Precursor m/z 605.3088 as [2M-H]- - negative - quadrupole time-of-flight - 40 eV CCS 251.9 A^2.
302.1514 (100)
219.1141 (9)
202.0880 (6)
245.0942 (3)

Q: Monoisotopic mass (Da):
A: 303.1583
Q: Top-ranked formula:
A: C16H21N3O3
Q: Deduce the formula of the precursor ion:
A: C32H41N6O6-
Q: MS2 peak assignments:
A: 302.1514 C16H20N3O3-, 219.1141 C12H15N2O2-, 202.0880 C12H12NO2-
Q: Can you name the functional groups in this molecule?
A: lactam; urea; benzene ring
Q: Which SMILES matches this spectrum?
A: CCC1Oc2cc(C(C)NC(=O)NC3CC3)ccc2NC1=O
Q: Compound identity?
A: 3-cyclopropyl-1-[1-(2-ethyl-3-oxo-3,4-dihydro-2H-1,4-benzoxazin-7-yl)ethyl]urea
